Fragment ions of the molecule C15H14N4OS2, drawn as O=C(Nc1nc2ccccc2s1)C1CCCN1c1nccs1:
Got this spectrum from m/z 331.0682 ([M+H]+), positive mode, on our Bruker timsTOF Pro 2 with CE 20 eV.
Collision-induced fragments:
181.0439: 1000 C8H9N2OS+, 153.0489: 931 C7H9N2S+, 331.0684: 68 C15H15N4OS2+
183.0405: 60, 155.0450: 43
CCS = 173.3
